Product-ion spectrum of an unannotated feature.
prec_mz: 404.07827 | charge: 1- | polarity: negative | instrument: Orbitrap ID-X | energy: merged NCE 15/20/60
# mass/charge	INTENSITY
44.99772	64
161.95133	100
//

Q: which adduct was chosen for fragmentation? [M+HCOO]-. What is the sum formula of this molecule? C15H19Cl2N3O3. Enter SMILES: CN1CC(C(=O)NC(C)(C)COc2ncc(Cl)cc2Cl)CC1=O.
